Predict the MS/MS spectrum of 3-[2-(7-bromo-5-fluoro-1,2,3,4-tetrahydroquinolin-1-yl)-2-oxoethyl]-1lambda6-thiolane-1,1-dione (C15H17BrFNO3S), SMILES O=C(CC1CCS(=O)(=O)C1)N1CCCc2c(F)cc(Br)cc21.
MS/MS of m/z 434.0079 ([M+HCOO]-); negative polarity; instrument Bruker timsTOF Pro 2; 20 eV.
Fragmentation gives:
78.9861	5
159.0125	92
227.9856	13
230.1053	3
388.0012	100
388.0105	24
388.0351	5
